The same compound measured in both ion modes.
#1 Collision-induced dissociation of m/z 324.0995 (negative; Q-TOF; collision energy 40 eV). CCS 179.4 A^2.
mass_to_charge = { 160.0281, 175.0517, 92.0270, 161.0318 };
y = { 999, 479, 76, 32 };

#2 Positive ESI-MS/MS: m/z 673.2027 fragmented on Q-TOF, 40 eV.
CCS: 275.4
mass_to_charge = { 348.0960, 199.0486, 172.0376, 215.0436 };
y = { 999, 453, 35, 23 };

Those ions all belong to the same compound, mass 325.1068 from 324.0995 as [M-H]-; 325.1067 from 673.2027 as [2M+Na]+.
formula	C17H15N3O4
fragments	from the [M-H]- precursor, 175.0517 C9H7N2O2-; 160.0281 C8H4N2O2-
smiles	COc1ccc(-c2nonc2NC(=O)c2cccc(OC)c2)cc1
name	3-methoxy-N-[4-(4-methoxyphenyl)-1,2,5-oxadiazol-3-yl]benzamide
